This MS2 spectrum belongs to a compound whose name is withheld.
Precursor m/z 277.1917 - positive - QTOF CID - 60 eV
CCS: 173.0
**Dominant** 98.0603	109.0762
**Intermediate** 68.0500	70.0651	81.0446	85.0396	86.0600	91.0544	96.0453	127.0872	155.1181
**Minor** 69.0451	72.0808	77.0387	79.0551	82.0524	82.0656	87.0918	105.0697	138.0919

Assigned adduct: [M+H]+. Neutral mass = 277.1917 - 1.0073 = 276.1844 Da.
Candidates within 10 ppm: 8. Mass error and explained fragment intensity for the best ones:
C9H24N8S -0.1 ppm, 78%
C13H25FN2O3 -1.8 ppm, 50%
C16H24N2O2 +2.3 ppm, 100%
C9H21FN8O +7.9 ppm, 96%
The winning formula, C16H24N2O2, shows a +2.3 ppm deviation and RDBE 6.
Product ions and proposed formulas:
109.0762 C6H9N2+, loss of C10H16O2
98.0603 C5H8NO+, loss of C11H17NO
85.0396 C3H5N2O+, loss of C13H20O
81.0446 C4H5N2+, loss of C12H20O2
70.0651 C4H8N+, loss of C12H17NO2; pyrrolinium (proline/pyrrolidine immonium)
Structural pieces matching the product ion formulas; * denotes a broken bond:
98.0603 *C(=O)N1CCC(*)C1
Spectrum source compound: Cc1ccc(OCCCC(=O)N2CCC(N)C2)cc1C, C16H24N2O2.
